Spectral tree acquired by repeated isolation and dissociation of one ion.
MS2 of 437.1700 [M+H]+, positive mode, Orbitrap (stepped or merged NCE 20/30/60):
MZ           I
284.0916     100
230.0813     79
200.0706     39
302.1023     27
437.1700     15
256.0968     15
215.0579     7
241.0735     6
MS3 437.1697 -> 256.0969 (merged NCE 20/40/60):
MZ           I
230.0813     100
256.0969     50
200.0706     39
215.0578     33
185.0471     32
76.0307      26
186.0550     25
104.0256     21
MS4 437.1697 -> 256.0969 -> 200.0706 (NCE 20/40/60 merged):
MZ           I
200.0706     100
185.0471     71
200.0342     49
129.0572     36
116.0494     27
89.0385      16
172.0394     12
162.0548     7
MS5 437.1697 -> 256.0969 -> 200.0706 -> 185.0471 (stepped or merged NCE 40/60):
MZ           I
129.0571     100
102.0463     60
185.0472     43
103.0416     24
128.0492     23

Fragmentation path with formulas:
C24H25N2O6+ -(C9H11NO3)-> C15H14NO3+ -(C3H4O)-> C12H10NO2+ -(CH3)-> C11H7NO2+
Anyone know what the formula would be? C24H24N2O6
Output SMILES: COc1ccc(NC(=O)c2cccc(C(=O)Nc3ccc(OC)cc3OC)c2)c(OC)c1
